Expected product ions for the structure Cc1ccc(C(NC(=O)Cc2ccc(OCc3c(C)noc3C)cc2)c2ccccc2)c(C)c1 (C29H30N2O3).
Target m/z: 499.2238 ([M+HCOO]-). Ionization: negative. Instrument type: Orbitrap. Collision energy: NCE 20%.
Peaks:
strong (>30%): 44.998 344.164 [C23H22NO2-] 453.217 [C29H29N2O3-]
